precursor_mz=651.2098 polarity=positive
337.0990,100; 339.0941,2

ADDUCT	[2M+Na]+
FORMULA	C14H19FN2O3S
INSTRUMENT	Bruker timsTOF Pro 2
COLLISION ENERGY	20 eV
CCS	242.5
